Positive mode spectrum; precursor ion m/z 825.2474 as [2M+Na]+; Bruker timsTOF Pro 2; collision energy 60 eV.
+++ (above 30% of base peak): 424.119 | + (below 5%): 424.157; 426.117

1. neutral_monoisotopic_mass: 401.1306
2. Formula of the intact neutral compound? C21H21ClFN3O2
3. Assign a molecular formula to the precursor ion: C42H42Cl2F2N6NaO4+
